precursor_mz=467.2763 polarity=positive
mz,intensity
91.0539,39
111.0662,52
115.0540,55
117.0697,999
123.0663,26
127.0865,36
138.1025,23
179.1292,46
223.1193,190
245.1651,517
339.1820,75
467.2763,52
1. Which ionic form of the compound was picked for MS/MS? [M+H]+
2. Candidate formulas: C25H34N6O3 (-0.5 ppm), C22H43FN2O3S2 (-1.9 ppm), C20H34F4N6O2 (+2.3 ppm), C19H39ClN6O5 (+4.2 ppm), C21H42N2O7S (-4.8 ppm); 55 CHNOPSFCl formulas within 5 ppm
3. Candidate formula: C25H34N6O3
4. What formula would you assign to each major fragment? 339.1820 C19H23N4O2+, 245.1651 C15H21N2O+, 223.1193 C10H15N4O2+, 179.1292 C9H15N4+, 127.0865 C6H11N2O+, 117.0697 C9H9+, 115.0540 C9H7+, 91.0539 C7H7+
5. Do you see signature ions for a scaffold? 91.0539 = benzyl/tropylium
6. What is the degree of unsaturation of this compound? 12
7. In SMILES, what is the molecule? CC(=O)N1CCN(Cc2ccc(C(C)Nc3nccc(N4C(=O)OCC4C(C)C)n3)cc2)CC1
8. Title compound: Mutant IDH1 inhibitor
9. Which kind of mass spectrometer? Orbitrap ID-X
10. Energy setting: stepped or merged NCE 20/30/60
